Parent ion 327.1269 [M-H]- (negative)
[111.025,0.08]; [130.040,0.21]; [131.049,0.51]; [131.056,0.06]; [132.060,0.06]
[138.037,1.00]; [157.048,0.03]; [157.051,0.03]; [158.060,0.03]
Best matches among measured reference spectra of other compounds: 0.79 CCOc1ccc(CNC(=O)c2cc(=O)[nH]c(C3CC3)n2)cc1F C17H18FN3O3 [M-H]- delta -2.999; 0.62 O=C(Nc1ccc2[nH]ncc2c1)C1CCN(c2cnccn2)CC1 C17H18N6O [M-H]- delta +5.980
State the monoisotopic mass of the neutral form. 328.1336
Formula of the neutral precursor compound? C17H17FN4O2
Elemental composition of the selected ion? C17H16FN4O2-
Suggested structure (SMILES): COc1ccc(C(C)NC(=O)c2cnc3[nH]c(C)nc3c2)cc1F
Instrument: Bruker timsTOF Pro 2
CE: 60 eV
CCS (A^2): 187.3
